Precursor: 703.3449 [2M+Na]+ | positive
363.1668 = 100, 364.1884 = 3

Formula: C20H24N2O3
Instrument: Bruker timsTOF Pro 2
Collision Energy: 40 eV
Ccs: 255.1
